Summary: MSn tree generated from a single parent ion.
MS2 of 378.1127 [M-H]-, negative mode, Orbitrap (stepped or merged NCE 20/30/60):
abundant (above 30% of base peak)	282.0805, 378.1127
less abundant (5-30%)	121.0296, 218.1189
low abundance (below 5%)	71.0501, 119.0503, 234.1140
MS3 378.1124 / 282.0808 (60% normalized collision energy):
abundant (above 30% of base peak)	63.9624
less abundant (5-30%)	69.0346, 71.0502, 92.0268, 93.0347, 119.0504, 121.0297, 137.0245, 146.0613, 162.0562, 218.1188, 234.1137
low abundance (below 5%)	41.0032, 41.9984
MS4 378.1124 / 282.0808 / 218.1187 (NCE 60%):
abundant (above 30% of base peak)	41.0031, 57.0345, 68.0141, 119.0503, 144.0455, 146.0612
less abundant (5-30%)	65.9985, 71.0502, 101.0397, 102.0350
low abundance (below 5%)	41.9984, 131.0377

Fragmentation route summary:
C17H20N3O5S-, minus C4H4N2O gives C13H16NO4S-, minus O2S gives C13H16NO2-
What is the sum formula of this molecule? C17H21N3O5S. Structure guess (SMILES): c1ccc(C(=O)N2CCOCC(C)C2)cc1S(=O)(=O)Nc1cc(C)on1.
